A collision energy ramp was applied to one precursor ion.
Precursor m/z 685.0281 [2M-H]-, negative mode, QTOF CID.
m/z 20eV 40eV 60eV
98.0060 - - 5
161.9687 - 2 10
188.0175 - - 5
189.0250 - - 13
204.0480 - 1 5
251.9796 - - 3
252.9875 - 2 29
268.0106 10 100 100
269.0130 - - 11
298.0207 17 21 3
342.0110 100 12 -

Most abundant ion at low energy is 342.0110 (C13H12NO6S2-); at high energy it is 268.0106 (C11H10NO3S2-).
{"formula": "C13H13NO6S2", "smiles": "COc1cc(S(=O)(=O)Nc2ccsc2)cc(C(=O)O)c1OC"}
